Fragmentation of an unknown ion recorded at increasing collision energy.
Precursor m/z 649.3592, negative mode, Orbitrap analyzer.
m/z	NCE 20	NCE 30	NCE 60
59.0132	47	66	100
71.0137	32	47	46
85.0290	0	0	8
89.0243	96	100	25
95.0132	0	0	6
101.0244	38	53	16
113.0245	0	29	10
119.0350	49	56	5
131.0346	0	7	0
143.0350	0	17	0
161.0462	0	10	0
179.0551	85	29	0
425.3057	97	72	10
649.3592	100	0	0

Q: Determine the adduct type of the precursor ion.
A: [M-H]-
Q: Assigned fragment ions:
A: 425.3057 C28H41O3-, 179.0551 C6H11O6-, 143.0350 C6H7O4-, 119.0350 C4H7O4-, 113.0245 C5H5O3-, 101.0244 C4H5O3-, 89.0243 C3H5O3-, 71.0137 C3H3O2-
Q: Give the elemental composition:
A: C35H54O11
Q: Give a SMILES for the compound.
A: CC1(C)CCC2(C(=O)O)CCC3=C(CCC4C3(C)CCC3C4(C)CC(O)C(OC4OC(CO)C(O)C(O)C4O)C3(C)C(=O)O)C2C1
Q: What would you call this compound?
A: Fallaxsaponin A
